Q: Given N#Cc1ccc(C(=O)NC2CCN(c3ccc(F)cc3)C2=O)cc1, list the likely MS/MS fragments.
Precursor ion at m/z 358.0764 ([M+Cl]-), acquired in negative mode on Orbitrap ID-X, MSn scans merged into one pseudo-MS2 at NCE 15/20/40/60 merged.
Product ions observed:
40.0191 83
41.9984 65
82.0298 37
102.0348 999
110.0410 57
128.0380 21
144.0455 28
163.0675 212
171.0561 258
191.0625 31
199.0512 37
219.0573 125
322.0995 865
358.0765 76
